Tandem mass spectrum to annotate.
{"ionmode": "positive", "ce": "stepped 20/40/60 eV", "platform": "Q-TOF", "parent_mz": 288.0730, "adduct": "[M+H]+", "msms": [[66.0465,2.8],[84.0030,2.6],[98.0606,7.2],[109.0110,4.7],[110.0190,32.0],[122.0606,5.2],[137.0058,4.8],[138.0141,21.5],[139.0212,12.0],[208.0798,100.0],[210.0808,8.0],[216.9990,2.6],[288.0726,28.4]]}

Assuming [M+H]+, subtracting the adduct gives 288.0730 - 1.0073 = 287.0657 Da for the neutral.
Candidate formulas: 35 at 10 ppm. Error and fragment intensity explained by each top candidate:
C7H12F3N5O2S -2.3 ppm, 96%
C12H17NO3S2 +2.6 ppm, 96%
C8H16F2N3O2PS -4.1 ppm, 96%
C9H16ClF2N3OS -4.7 ppm, 86%
C7H9F4N5O3 +5.5 ppm, 78%
Tie-break: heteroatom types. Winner C12H17NO3S2 (+2.6 ppm, RDBE 5); runner-up C7H12F3N5O2S needs more element kinds.
Which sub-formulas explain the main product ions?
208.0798 C11H14NOS+, loss of CH4O2S
139.0212 C7H7OS+, loss of C5H11NO2S
138.0141 C7H6OS+, loss of C5H12NO2S
110.0190 C6H6S+, loss of C6H12NO3S
98.0606 C5H8NO+, loss of C7H10O2S2
Candidate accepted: Cc1sc(C(=O)N2CCCC2)cc1CS(C)(=O)=O, C12H17NO3S2.
